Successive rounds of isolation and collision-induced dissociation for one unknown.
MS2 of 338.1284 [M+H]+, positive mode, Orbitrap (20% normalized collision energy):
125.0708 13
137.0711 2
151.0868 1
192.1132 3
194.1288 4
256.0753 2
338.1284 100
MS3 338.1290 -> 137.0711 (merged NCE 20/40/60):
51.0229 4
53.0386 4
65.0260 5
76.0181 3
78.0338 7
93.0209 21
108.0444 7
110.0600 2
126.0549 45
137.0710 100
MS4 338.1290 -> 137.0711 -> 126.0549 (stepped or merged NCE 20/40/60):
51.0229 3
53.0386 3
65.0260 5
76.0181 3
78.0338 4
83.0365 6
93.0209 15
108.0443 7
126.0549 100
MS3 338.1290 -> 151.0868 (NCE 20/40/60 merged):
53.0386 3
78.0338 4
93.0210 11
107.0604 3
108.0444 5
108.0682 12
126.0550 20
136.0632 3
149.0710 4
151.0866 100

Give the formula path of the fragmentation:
C14H20N5O3S+ -(C7H11N3O2S)-> C7H9N2O+
C14H20N5O3S+ -(C6H9N3O2S)-> C8H11N2O+
FORMULA	C14H19N5O3S
SMILES	COc1ccnc(N2CCN(S(=O)(=O)c3cn[nH]c3C)CC2)c1
